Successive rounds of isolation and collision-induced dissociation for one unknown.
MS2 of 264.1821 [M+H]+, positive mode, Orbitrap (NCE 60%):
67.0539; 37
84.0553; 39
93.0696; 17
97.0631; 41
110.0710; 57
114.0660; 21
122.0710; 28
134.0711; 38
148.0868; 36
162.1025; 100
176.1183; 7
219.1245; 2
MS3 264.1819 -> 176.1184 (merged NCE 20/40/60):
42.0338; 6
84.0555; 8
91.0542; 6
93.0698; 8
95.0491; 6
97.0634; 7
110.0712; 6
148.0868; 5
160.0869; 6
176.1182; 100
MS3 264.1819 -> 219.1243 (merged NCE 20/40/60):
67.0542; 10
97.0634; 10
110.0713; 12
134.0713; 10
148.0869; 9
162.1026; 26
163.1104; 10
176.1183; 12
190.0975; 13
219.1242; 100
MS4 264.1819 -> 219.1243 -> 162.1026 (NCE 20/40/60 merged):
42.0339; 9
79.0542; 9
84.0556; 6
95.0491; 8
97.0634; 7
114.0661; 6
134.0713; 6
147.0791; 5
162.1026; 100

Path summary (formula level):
C13H22N5O+ -(C3H8N2O)-> C10H14N3+
C13H22N5O+ -(C2H7N)-> C11H15N4O+ -(C2H3NO)-> C9H12N3+
Q: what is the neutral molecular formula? C13H21N5O
Structure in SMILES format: CCNC(=O)N1CC(c2n[nH]c(C)n2)C(C2CC2)C1
